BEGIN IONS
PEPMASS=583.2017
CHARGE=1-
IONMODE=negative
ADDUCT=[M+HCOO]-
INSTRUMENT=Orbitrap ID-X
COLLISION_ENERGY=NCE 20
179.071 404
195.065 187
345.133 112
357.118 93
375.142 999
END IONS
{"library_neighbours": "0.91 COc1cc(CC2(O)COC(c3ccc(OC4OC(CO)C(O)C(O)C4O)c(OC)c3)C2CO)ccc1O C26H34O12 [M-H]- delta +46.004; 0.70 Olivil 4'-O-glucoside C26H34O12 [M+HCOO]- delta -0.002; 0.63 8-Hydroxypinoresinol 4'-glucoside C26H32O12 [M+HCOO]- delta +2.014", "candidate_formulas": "C25H29F3N4O6 (-0.8 ppm), C26H34O12 (-2.8 ppm), C15H33ClF2N10O5S (+4.1 ppm); 234 CHNOPSFCl formulas within 5 ppm", "formula": "C26H34O12", "fragments": "375.142 C20H23O7-, 357.118 C16H21O9-, 345.133 C19H21O6-, 195.065 C10H11O4-, 179.071 C10H11O3-"}
